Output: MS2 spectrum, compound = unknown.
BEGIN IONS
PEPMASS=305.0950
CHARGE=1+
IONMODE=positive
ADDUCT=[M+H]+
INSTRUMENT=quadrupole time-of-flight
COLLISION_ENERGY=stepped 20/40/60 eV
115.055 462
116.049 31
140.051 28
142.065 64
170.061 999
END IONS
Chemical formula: C15H16N2O3S
Annotated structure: O=C(NC1CCS(=O)(=O)C1)c1c[nH]cc1-c1ccccc1
